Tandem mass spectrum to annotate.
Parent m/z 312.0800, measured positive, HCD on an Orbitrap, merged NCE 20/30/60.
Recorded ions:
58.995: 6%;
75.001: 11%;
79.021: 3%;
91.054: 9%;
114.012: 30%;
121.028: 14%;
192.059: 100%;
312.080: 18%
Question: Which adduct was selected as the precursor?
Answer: [M+H]+
Question: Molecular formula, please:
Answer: C16H13N3O2S
Question: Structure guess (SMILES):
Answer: O=C(Nc1nnc(Cc2ccccc2)s1)c1ccccc1O
